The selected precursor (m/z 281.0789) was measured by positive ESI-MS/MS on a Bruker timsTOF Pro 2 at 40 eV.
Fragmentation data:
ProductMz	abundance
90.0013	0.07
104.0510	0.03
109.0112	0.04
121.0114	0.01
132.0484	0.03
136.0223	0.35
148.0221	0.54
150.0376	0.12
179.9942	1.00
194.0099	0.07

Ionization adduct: [M+H]+. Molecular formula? C13H16N2OS2. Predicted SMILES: c1(CSCC(=O)NC(C)C)nc2ccccc2s1.
